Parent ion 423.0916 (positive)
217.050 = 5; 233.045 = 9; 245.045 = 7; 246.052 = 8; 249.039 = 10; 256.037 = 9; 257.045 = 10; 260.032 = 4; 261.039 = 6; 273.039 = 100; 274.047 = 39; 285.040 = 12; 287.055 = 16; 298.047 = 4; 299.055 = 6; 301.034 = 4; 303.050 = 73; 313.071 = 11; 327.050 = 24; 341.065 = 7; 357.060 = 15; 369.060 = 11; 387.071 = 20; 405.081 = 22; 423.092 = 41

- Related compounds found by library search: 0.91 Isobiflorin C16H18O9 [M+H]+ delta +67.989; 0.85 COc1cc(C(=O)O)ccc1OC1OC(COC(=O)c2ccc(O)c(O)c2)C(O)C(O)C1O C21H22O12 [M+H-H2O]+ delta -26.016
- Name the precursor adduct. [M+H]+
- Formulas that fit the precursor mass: C17H14N10S2 (-0.3 ppm), C19H18O11 (-1.4 ppm), C21H12F6N2O (-2.5 ppm), C22H16FN2O4P (+2.7 ppm), C19H15ClN8S (+3.4 ppm); 142 CHNOPSFCl formulas within 5 ppm
- State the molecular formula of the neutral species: C19H18O11
- What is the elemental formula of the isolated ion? C19H19O11+
- Assign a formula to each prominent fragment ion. 405.081 C19H17O10+, 387.071 C19H15O9+, 357.060 C18H13O8+, 327.050 C17H11O7+, 303.050 C15H11O7+, 287.055 C15H11O6+, 274.047 C14H10O6+, 273.039 C14H9O6+
- Identify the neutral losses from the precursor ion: H2O (water) to 405.081, H4O2 (two waters) to 387.071
- Predicted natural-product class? Shikimates and Phenylpropanoids > Xanthones
- Which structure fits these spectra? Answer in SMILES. O=c1c2cc(O)c(O)cc2oc2c(C3OC(CO)C(O)C(O)C3O)c(O)cc(O)c12
- What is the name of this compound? Isomangiferin
- Reported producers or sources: Iris domestica, Mangifera indica, Hypericum sikokumontanum and others
- Instrument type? Orbitrap ID-X
- CE: NCE 20/30/60 merged
